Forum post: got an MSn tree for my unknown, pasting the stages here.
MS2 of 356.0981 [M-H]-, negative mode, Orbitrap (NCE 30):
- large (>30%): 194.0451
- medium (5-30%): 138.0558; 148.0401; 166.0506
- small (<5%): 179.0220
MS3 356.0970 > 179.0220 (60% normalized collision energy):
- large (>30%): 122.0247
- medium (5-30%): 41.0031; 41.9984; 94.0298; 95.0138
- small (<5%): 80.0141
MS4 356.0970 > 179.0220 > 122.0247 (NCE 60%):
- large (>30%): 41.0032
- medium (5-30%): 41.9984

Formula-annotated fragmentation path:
C15H18NO9- -(C7H13O5)-> C8H5NO4- -(C2HO2)-> C6H4NO2-
{"formula": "C15H19NO9", "class": "Carbohydrates and carbohydrate conjugates", "name": "(2S,3R,4S,5S,6R)-2-[[(2R)-3-hydroxy-7-methoxy-2H-1,4-benzoxazin-2-yl]oxy]-6-(hydroxymethyl)oxane-3,4,5-triol", "smiles": "COc1ccc2c(c1)OC(OC1OC(CO)C(O)C(O)C1O)C(=O)N2", "main_genus": "Zea"}
